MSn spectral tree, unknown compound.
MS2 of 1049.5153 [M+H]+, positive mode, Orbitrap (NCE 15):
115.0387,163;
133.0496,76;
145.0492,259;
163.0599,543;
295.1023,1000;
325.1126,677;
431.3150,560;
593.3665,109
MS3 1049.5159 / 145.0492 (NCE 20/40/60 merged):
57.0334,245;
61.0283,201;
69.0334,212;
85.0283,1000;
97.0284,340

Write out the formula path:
C50H81O23+, minus C44H72O19 gives C6H9O4+
Formula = C50H80O23
Class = Steroids and steroid derivatives
Np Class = Terpenoids / Steroids / Spirostane steroids
Smiles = CC1CCC2(OC1)OC1CC3C4CCC5CC(OC6OC(CO)C(OC7OC(CO)C(O)C(OC8OCC(O)C(O)C8O)C7OC7OC(CO)C(O)C(O)C7O)C(O)C6O)CCC5(C)C4CC(=O)C3(C)C1C2C
Name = Terrestrosin D
Main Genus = Tribulus
